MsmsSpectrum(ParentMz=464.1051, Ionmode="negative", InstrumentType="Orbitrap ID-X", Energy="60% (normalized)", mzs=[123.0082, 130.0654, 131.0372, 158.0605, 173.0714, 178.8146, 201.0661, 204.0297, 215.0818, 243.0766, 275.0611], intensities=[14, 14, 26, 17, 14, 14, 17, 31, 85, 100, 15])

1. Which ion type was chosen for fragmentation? [M+Cl]-
2. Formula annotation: C21H23N3O5S
3. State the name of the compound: N-(4-{4-METHOXY-3-[METHYL(4-METHYLPHENYL)SULFAMOYL]PHENYL}-3-METHYL-1,2-OXAZOL-5-YL)ACETAMIDE
4. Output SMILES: COc1ccc(-c2c(C)noc2NC(C)=O)cc1S(=O)(=O)N(C)c1ccc(C)cc1
